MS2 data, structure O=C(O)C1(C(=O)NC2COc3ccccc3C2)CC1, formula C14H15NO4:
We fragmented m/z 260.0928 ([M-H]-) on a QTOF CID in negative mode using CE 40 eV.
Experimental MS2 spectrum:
- 83.049 | 35
- 84.045 | 1000 C4H6NO-
- 93.033 | 61 C6H5O-
- 106.041 | 29 C7H6O-
- 107.050 | 75 C7H7O-
- 110.061 | 161 C6H8NO-
- 119.050 | 77 C8H7O-
- 131.050 | 61 C9H7O-
Collision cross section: 174.3
